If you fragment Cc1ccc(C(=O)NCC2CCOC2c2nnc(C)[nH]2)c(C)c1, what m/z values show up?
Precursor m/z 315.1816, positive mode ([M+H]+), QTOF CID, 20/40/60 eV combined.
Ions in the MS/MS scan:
133.066 999 C9H9O+
105.070 420 C8H9+
315.182 285 C17H23N4O2+
79.055 99
154.098 93 C7H12N3O+
166.098 93 C8H12N3O+
77.039 87 C6H5+
103.055 76 C8H7+
136.087 42 C7H10N3+
CCS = 177.6
